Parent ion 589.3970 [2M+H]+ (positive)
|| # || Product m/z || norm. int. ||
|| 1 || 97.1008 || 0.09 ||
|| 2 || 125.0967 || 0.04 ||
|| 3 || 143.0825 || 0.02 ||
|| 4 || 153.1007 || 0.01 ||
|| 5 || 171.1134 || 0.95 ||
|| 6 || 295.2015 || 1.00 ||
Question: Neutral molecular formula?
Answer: C16H26N2O3
Question: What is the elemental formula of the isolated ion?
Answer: C32H53N4O6+
Question: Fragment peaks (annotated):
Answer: 295.2015 C16H27N2O3+, 171.1134 C8H15N2O2+, 125.0967 C8H13O+, 97.1008 C7H13+
Question: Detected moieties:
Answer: lactone; amide; tertiary amine; piperazine
Question: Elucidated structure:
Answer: O=C1OCCC1N1CCN(C(=O)CC2CCCCC2)CC1
Question: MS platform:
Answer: Bruker timsTOF Pro 2
Question: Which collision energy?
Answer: 20/40/60 eV combined
Question: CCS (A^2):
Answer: 248.8
